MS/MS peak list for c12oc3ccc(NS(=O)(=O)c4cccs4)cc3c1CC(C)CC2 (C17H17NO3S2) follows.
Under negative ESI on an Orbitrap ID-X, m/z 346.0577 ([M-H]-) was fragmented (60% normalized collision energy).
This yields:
81.988 223
82.995 999
96.998 976
304.009 526
